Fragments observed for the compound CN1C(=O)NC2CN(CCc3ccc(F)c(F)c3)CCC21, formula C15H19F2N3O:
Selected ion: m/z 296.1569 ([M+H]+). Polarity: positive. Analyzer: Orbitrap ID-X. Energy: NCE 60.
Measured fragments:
41.038  2.3 / 68.049  2.0 / 70.065  7.0 / 82.065  6.6 / 91.054  16.8 / 94.065  2.1 / 95.073  3.2 / 96.044  2.2 / 101.038  2.1 / 115.035  3.5 / 119.049  7.5 / 121.044  22.1 / 129.044  13.7 / 141.051  100.0 / 222.109  4.6
